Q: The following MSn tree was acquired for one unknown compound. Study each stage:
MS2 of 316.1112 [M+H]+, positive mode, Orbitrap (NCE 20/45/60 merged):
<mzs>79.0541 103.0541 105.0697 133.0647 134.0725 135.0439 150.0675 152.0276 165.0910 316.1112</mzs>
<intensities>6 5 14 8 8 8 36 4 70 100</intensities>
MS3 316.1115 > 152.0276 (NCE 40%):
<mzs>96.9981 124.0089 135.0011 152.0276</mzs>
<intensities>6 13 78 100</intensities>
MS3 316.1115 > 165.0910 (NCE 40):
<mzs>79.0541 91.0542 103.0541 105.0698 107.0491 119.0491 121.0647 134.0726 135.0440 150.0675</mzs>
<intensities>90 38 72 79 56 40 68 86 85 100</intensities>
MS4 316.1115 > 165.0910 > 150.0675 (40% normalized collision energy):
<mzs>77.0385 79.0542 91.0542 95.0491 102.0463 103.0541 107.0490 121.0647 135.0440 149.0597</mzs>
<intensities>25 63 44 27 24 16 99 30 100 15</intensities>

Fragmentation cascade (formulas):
C16H18N3O2S+ -(C10H12O2)-> C6H6N3S+
C16H18N3O2S+ -(C6H5N3S)-> C10H13O2+ -(CH3)-> C9H10O2+
formula	C16H17N3O2S
smiles	COc1ccc(CCNc2ncnc3sccc23)cc1OC
